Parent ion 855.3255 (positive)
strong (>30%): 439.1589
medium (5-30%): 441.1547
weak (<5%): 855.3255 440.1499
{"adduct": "[2M+Na]+", "neutral_mass": "416.1671", "formula": "C24H24N4OS", "instrument": "Bruker timsTOF Pro 2", "collision_energy": "20/40/60 eV combined", "ccs": "288.2"}
